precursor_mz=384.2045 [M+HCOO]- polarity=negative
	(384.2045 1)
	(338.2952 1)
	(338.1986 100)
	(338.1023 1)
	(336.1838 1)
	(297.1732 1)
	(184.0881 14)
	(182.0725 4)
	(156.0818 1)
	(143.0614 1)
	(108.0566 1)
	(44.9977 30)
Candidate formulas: C19H25N5O (+1.1 ppm), C18H30ClN3O (-4.3 ppm), C15H33NO5S (-4.9 ppm); 11 CHNOPSFCl formulas within 5 ppm. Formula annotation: C19H25N5O. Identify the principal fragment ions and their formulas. 338.1986 C19H24N5O-, 184.0881 C11H10N3-, 182.0725 C11H8N3-. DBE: 10. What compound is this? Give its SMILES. Cc1ccc(Nc2cccc(C(=O)NCC3(C)CCNCC3)c2)nn1. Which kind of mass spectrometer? Orbitrap ID-X, MSn scans merged into one pseudo-MS2. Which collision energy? stepped or merged NCE 15/20/40/60.
